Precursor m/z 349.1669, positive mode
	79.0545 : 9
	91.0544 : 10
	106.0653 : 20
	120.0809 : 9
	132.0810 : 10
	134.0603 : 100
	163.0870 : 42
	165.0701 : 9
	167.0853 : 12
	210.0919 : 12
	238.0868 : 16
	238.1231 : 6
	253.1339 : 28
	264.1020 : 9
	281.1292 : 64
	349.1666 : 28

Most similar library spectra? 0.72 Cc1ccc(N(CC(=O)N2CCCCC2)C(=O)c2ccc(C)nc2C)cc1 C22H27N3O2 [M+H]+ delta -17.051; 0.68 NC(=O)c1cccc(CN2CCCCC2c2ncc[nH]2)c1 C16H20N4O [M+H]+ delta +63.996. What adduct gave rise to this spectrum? [M+H]+. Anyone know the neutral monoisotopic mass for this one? 348.1586. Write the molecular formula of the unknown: C20H20N4O2. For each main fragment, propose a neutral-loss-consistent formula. 281.1292 C17H17N2O2+, 253.1339 C16H17N2O+, 163.0870 C9H11N2O+, 134.0603 C8H8NO+, 132.0810 C9H10N+, 120.0809 C8H10N+, 106.0653 C7H8N+, 91.0544 C7H7+. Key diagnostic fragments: 91.0544 = benzyl/tropylium. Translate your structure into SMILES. CN(Cc1cccc(C(N)=O)c1)C(=O)C(c1ccccc1)n1cccn1. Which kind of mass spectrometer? Bruker timsTOF Pro 2. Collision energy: stepped 20/40/60 eV. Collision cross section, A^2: 178.5.
